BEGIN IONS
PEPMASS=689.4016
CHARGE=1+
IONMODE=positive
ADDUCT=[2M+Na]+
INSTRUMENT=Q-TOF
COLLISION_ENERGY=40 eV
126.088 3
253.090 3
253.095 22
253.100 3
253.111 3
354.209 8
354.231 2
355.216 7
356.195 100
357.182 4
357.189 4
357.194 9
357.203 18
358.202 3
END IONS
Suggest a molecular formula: C18H27N3O3. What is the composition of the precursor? C36H54N6NaO6+. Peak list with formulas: 356.195 C18H27N3NaO3+, 253.095 C13H14N2NaO2+. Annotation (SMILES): CC(C)C(CO)NC(=O)NC1CCN(C(=O)c2ccccc2)CC1.
